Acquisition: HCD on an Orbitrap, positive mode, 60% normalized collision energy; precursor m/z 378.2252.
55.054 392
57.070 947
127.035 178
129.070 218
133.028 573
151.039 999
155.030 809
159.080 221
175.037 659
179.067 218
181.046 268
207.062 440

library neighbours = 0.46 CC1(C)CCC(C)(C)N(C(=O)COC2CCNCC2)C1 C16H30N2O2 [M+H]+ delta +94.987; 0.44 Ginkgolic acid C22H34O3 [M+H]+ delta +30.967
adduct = [M+H]+
neutral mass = 377.2178
formula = C19H30F3NO3
groups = alcohol, primary amine, benzene ring, trifluoromethyl
name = Amiselimod
smiles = CCCCCCCOc1ccc(CCC(N)(CO)CO)cc1C(F)(F)F
